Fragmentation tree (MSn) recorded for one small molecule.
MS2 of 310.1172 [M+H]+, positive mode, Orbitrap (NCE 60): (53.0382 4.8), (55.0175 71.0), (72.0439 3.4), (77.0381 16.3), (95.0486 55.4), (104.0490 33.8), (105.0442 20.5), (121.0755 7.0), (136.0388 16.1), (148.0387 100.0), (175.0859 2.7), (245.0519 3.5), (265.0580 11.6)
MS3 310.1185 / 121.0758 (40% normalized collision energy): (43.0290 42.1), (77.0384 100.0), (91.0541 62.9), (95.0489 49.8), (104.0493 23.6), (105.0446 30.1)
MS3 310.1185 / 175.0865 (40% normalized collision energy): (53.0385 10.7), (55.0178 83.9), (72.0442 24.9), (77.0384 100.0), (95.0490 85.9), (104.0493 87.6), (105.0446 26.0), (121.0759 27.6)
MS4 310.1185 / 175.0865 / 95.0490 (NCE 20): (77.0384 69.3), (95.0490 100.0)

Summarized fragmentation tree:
C17H16N3O3+, minus C10H7NO3 gives C7H9N2+
C17H16N3O3+, minus C7H5NO2 gives C10H11N2O+
{"formula": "C17H15N3O3", "smiles": "O=C(CCn1c(=O)oc2ccccc21)NN=Cc1ccccc1"}
